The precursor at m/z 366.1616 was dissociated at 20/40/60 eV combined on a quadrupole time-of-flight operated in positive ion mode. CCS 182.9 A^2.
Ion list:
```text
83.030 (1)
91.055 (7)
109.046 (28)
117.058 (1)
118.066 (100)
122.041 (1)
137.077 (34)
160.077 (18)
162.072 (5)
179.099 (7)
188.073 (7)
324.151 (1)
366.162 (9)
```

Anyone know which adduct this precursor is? [M+H]+. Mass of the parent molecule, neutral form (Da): 365.1540. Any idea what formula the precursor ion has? C21H21FN3O2+. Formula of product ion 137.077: C9H10F+. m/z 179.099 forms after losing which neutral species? C11H9NO2. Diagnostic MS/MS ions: 109.046 = fluorobenzyl. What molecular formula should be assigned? C21H20FN3O2. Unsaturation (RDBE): 13. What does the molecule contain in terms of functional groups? amide; benzene ring; aryl fluoride. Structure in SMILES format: CC(=O)N1c2ccccc2CC1c1nc(C(C)(C)c2cccc(F)c2)no1.
